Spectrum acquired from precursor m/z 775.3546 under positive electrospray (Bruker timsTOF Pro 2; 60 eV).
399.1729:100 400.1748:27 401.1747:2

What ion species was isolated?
[2M+Na]+
What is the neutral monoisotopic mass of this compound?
376.1823
State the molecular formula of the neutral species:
C18H22F2N6O
Index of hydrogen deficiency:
10
